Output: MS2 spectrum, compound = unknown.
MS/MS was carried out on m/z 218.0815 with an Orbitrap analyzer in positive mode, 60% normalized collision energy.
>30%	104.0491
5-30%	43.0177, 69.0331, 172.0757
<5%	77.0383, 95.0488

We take [M+H]+, so the intact neutral weighs 218.0815 - 1.0073 = 217.0742 Da.
Accurate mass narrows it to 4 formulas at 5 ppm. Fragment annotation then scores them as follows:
C12H11NO3 +1.5 ppm, 100%
C10H13F2NS +2.5 ppm, 71%
C7H14F3NOS -2.7 ppm, 18%
C9H12FNO4 -3.7 ppm, 26%
Second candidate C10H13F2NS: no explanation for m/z 43.0177. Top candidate C12H11NO3: C2H3O+.
C12H11NO3 is favoured by the fragmentation data (+1.5 ppm; RDBE 8).
How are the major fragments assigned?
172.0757 C11H10NO+, loss of formic acid (or H2O + CO) (CH2O2)
43.0177 C2H3O+, loss of C10H9NO2
Substructure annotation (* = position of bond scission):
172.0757 *Cc1nc(-c2ccccc2)oc1C
Match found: C12H11NO3 / Cc1oc(-c2ccccc2)nc1CC(=O)O
